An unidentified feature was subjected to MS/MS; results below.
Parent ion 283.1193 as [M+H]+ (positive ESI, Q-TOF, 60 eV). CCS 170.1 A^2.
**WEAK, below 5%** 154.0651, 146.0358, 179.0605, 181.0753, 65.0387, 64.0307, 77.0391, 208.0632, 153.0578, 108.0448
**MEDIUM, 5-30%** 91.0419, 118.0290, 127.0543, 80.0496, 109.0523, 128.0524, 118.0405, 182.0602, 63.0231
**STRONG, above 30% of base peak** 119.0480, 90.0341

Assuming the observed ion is [M+H]+, M is 283.1193 - 1.0073 = 282.1120 Da.
There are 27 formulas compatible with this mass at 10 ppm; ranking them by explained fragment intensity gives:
C15H14N4O2 +1.2 ppm, 96%
C8H11FN10O +6.7 ppm, 96%
C10H15ClN8 +4.3 ppm, 92%
Candidate C15H14N4O2 preferred (+1.2 ppm, RDBE 11); candidates such as C8H11FN10O achieve the same coverage only with more heteroatom kinds.
Identify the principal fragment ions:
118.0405 C6H4N3+, loss of C9H11NO2
118.0290 C7H4NO+, loss of C8H11N3O
91.0419 C6H5N+, loss of C9H10N3O2
90.0341 C6H4N+, loss of C9H11N3O2
80.0496 C5H6N+, loss of C10H9N3O2
Substructure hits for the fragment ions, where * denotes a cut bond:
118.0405 *c1ccc2c(c1)nnn2*
118.0290 *C(=O)Nc1ccccc1*
91.0419 *Nc1ccccc1*
90.0341 *Nc1ccccc1*
Record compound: 1-ethyl-N-(2-hydroxyphenyl)-1H-1,2,3-benzotriazole-5-carboxamide [C15H14N4O2] CCn1nnc2cc(C(=O)Nc3ccccc3O)ccc21
Exact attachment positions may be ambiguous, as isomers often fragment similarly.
